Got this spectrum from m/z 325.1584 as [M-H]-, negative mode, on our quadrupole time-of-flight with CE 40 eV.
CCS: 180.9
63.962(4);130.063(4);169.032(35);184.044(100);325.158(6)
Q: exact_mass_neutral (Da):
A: 326.1664
Q: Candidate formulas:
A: C14H28F2N2S2 (-1.6 ppm), C16H26N2O3S (-2.3 ppm), C16H29ClF2S (+3.1 ppm), C16H23FN2O4 (+4.6 ppm), C13H25ClF2N4O (-8.6 ppm); 39 CHNOPSFCl formulas within 10 ppm
Q: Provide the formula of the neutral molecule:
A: C16H26N2O3S
Q: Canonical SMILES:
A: C(CNS(=O)(=O)c1ccc(C)cc1C)CC(=O)N(CC)CC
Q: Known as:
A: 4-(2,4-dimethylbenzenesulfonamido)-N,N-diethylbutanamide
